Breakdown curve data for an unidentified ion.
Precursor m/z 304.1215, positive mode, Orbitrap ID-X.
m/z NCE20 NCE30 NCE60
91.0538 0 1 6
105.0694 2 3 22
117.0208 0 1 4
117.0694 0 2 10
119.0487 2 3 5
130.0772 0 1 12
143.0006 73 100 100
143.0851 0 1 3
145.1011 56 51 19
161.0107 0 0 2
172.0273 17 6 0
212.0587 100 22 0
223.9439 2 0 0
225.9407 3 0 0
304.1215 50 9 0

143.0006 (C5H4ClN2O+) becomes the base peak at high energy, while 212.0587 (C9H11ClN3O+) holds that role at low energy.
Adduct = [M+H]+
Fragments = 212.0587 C9H11ClN3O+, 172.0273 C6H7ClN3O+, 145.1011 C11H13+, 143.0006 C5H4ClN2O+, 130.0772 C10H10+, 117.0694 C9H9+, 105.0694 C8H9+
Formula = C16H18ClN3O
Name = 4-CHLORO-1-METHYL-5-[2-(2-METHYLPHENYL)PYRROLIDINE-1-CARBONYL]-1H-PYRAZOLE
Smiles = Cc1ccccc1C1CCCN1C(=O)c1c(Cl)cnn1C
